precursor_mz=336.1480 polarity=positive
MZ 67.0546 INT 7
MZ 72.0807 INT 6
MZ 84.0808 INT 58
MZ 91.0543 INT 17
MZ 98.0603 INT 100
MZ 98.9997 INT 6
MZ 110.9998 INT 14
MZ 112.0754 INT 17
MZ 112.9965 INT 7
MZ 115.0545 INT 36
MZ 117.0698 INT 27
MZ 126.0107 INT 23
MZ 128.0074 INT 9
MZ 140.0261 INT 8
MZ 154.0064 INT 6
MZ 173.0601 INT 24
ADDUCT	[M+H]+
NEUTRAL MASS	335.1401
CANDIDATE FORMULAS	C17H22ClN3O2 (+2.0 ppm), C10H24F2N3O5P (-4.3 ppm), C15H26FNO2S2 (+5.4 ppm), C10H18F5N5O2 (+7.9 ppm); 47 CHNOPSFCl formulas within 10 ppm
FORMULA	C17H22ClN3O2
DIAGNOSTIC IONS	84.0808 = tetrahydropyridinium (piperidine type)
SMILES	O=C(Nc1cccc(Cl)c1)C1CCCN(C(=O)N2CCCC2)C1
INSTRUMENT	Bruker timsTOF Pro 2
COLLISION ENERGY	60 eV
CCS	183.7
